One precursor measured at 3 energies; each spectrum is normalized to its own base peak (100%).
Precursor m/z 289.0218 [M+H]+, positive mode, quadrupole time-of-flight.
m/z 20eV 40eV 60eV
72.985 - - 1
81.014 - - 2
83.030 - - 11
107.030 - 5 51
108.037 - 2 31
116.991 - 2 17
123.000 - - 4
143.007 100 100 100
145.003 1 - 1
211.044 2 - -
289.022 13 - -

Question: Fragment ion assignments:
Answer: 143.007 C7H5ClF+; 108.037 C7H5F+; 107.030 C7H4F+
Question: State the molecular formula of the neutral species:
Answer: C11H10ClFN2O2S
Question: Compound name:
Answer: 1-[(5-chloro-2-fluorophenyl)methyl]-2-methanesulfonyl-1H-imidazole
Question: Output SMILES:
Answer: CS(=O)(=O)c1nccn1Cc1cc(Cl)ccc1F
